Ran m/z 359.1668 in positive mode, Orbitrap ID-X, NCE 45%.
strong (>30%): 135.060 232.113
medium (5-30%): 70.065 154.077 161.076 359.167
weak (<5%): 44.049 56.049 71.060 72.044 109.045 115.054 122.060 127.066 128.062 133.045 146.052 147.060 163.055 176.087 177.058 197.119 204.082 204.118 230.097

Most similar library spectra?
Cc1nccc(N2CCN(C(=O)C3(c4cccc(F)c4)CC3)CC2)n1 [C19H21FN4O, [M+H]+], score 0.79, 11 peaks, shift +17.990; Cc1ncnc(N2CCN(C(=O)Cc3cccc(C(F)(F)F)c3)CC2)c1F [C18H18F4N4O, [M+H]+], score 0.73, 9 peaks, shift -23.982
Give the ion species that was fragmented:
[M+H]+
Candidate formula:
C19H20F2N4O
Assigned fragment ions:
232.113 C14H15FNO+; 204.082 C12H11FNO+; 197.119 C9H14FN4+; 154.077 C7H9FN3+; 135.060 C9H8F+; 115.054 C9H7+; 70.065 C4H8N+; 56.049 C3H6N+
Unsaturation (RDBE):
11
Enter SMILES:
Cc1ncnc(N2CCN(C(=O)C3(c4ccc(F)cc4)CC3)CC2)c1F
